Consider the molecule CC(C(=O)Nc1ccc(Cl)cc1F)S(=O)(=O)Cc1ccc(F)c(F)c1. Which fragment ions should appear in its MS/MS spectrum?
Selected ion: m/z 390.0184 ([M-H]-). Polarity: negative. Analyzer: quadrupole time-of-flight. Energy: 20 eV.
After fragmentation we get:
tall (> 30 %): 155.068, 390.019 [C16H12ClF3NO3S-]. medium (5–30 %): 219.030 [C9H9F2O2S-], 278.020, 306.051, 370.013 [C16H11ClF2NO3S-]. short (≤ 5 %): 63.963 [O2S-], 190.999 [C7H5F2O2S-].
Collision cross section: 181.1
